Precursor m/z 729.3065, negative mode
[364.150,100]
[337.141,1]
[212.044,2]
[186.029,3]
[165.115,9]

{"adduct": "[2M-H]-", "neutral_mass": "365.1576", "formula": "C16H18F3N7", "fragments": "364.150 C16H17F3N7-; 186.029 C7H3F3N3-; 165.115 C8H13N4-", "rdbe": "10", "smiles": "CN(C)c1n[nH]c(C2CCN(c3nc(C(F)(F)F)ccc3C#N)CC2)n1", "name": "2-{4-[3-(dimethylamino)-1H-1,2,4-triazol-5-yl]piperidin-1-yl}-6-(trifluoromethyl)pyridine-3-carbonitrile", "instrument": "Bruker timsTOF Pro 2", "collision_energy": "stepped 20/40/60 eV", "ccs": "264.1"}
